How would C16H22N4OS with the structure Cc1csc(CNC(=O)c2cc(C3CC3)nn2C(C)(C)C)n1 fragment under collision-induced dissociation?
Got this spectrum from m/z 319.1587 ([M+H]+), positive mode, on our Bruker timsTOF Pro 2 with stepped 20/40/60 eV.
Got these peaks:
TALL [above 30% of base peak]: [112.022 [C5H6NS+],135.056 [C7H7N2O+],263.097 [C12H15N4OS+]]
MEDIUM [5-30%]: [72.003,77.039,246.071 [C12H12N3OS+],319.160 [C16H23N4OS+]]
